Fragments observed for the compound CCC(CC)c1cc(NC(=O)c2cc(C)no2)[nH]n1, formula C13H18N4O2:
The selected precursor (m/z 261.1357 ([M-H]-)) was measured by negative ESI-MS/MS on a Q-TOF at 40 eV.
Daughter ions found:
<p m="118.0423" h="3"/>  <p m="132.0570" h="3"/>(C7H6N3-)  <p m="134.0363" h="100"/>  <p m="148.0508" h="2"/>(C7H6N3O-)  <p m="149.0596" h="24"/>  <p m="150.0683" h="4"/>(C7H8N3O-)  <p m="162.1048" h="2"/>(C9H12N3-)  <p m="178.0982" h="84"/>(C9H12N3O-)
Ion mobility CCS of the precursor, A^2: 168.7
